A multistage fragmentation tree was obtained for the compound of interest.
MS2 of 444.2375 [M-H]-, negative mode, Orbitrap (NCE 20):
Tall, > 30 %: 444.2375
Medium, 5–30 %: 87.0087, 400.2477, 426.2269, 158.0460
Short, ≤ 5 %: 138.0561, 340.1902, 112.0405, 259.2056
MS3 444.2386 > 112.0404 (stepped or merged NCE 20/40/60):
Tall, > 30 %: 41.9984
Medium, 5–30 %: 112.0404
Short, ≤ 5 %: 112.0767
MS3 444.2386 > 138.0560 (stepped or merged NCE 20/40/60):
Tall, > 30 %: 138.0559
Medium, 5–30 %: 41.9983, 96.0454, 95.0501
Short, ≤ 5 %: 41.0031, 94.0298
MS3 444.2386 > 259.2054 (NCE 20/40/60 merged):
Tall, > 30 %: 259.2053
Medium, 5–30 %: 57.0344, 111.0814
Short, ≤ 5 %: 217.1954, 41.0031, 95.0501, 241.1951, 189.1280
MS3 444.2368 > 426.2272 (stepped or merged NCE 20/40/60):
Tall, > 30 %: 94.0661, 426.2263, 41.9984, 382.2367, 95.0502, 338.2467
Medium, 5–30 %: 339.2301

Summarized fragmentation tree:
C25H34NO6- -(C20H28O4)-> C5H6NO2-
C25H34NO6- -(C18H26O4)-> C7H8NO2-
C25H34NO6- -(C7H7NO5)-> C18H27O-
C25H34NO6- -(H2O)-> C25H32NO5-
{"formula": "C25H35NO6", "class": "Lipids and lipid-like molecules > Prenol lipids > Sesquiterpenoids", "smiles": "CC=C(C)C1C=CC2CC(C)CC(C)C2C1C(O)=C1C(=O)NC(CC(C)(O)C(=O)O)C1=O", "main_family": "Chaetomiaceae"}
